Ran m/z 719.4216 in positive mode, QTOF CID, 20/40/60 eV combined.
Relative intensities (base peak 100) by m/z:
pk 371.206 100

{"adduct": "[2M+Na]+", "formula": "C18H28N4O3"}
